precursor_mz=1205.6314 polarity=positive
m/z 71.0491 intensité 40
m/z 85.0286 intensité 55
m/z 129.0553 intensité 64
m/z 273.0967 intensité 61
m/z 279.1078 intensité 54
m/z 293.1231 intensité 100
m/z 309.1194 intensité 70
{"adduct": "[M+H]+", "formula": "C59H96O25", "precursor_ion": "C59H97O25+", "class": "Lipids and lipid-like molecules / Prenol lipids", "groups": "ester, alcohol, glycoside", "name": "Hederasaponin B", "smiles": "CC1OC(OC2C(CO)OC(OCC3OC(OC(=O)C45CCC(C)(C)CC4C4=CCC6C7(C)CCC(OC8OCC(O)C(O)C8OC8OC(C)C(O)C(O)C8O)C(C)(C)C7CCC6(C)C4(C)CC5)C(O)C(O)C3O)C(O)C2O)C(O)C(O)C1O", "instrument": "Orbitrap ID-X", "collision_energy": "merged NCE 15/20/60"}
